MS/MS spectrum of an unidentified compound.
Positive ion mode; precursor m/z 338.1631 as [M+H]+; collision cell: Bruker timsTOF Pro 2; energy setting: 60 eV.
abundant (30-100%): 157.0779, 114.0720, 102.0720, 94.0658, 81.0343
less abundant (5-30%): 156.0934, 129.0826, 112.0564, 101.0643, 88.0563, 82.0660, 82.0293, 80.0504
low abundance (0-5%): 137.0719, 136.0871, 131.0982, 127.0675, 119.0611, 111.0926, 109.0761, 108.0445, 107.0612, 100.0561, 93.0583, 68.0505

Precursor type [M+H]+; M(neutral) = 338.1631 - 1.0073 = 337.1558 Da.
Formula: C15H20FN5O3, +2.4 ppm, RDBE 8 (one of 38 candidates at 10 ppm).
Going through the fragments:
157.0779 C7H10FN2O+, loss of C8H11N3O2
156.0934 C7H11FN3+, loss of C8H10N2O3
114.0720 C6H9FN+, loss of C9H12N4O3
102.0720 C5H9FN+, loss of C10H12N4O3
101.0643 C5H8FN+, loss of C10H13N4O3
82.0660 C5H8N+, loss of C10H13FN4O3
82.0293 C4H4NO+, loss of C11H17FN4O2
Each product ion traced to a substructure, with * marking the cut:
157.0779 *CN1CC(F)CC1CNC(*)=O
114.0720 *CC1CC(F)CN1C*
The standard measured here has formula C15H20FN5O3 and structure Cc1nc(CN2CC(F)CC2CNC(=O)NCc2ccco2)no1.
